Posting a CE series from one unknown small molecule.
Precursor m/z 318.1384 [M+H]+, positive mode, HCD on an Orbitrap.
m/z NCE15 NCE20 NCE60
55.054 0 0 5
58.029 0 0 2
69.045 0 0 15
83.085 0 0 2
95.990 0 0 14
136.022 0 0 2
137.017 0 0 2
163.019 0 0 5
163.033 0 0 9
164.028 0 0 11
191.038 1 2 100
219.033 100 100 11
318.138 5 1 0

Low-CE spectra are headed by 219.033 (C9H7N4OS+); high-CE spectra are headed by 191.038 (C8H7N4S+).
Question: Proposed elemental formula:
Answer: C15H19N5OS
Question: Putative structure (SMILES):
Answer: O=C(CSc1ccc(-n2cccn2)nn1)NC1CCCCC1
